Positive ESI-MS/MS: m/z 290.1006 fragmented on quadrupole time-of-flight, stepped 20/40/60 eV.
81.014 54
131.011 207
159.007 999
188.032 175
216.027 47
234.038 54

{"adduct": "[M+H]+", "candidate_formulas": "C9H16N5O4P (-2.3 ppm), C13H14F3NO3 (+2.6 ppm), C19H15NS (+2.8 ppm), C6H17F2N7S2 (-7.5 ppm), C9H21Cl2N3O3 (-9.2 ppm); 39 CHNOPSFCl formulas within 10 ppm", "formula": "C13H14F3NO3", "smiles": "CC(CC)N(CC(=O)O)C(=O)c1ccc(F)c(F)c1F"}
